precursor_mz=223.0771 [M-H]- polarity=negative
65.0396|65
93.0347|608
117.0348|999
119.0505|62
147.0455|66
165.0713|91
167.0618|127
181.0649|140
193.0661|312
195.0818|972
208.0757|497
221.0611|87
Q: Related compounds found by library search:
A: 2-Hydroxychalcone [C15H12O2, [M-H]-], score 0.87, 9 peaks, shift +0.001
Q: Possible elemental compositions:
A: C10H15F3S (-1.2 ppm), C9H18Cl2N2 (-1.5 ppm), C7H14ClFN4O (+1.6 ppm), C6H14FN4O2P (+2.4 ppm), C15H12O2 (+2.9 ppm); 8 CHNOPSFCl formulas within 5 ppm
Q: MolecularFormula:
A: C15H12O2
Q: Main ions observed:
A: 195.0818 C14H11O-; 147.0455 C9H7O2-; 117.0348 C8H5O-; 93.0347 C6H5O-; 65.0396 C5H5-
Q: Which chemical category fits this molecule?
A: Phenylpropanoids and polyketides / Linear 1,3-diarylpropanoids
Q: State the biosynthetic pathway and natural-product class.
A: Shikimates and Phenylpropanoids / Flavonoids
Q: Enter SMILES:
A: O=C(C=Cc1ccccc1)c1ccccc1O
Q: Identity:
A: 2'-Hydroxychalcone
Q: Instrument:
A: Orbitrap ID-X
Q: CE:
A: NCE 60
